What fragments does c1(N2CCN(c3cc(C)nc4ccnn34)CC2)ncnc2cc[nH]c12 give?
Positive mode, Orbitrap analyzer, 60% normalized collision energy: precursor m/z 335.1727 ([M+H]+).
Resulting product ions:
44.050 9
93.045 10
118.040 9
134.071 32
161.082 100
175.098 37
187.098 96
201.114 19
